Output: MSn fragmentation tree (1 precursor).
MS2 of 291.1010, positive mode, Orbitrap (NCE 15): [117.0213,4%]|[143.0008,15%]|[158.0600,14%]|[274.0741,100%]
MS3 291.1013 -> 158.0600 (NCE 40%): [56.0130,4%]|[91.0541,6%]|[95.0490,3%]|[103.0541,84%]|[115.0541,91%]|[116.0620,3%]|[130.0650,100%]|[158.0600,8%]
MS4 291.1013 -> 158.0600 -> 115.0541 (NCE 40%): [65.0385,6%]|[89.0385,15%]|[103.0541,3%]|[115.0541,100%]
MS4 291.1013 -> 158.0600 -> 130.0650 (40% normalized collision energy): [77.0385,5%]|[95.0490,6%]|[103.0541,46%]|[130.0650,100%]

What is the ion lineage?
C14H16ClN4O+ -(C4H8ClN3)-> C10H8NO+ -(CHNO)-> C9H7+
C14H16ClN4O+ -(C4H8ClN3)-> C10H8NO+ -(CO)-> C9H8N+
Adduct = [M+H]+
Formula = C14H15ClN4O
Smiles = Cn1ncc(Cl)c1C(=O)NC1Cc2ccccc2C1N
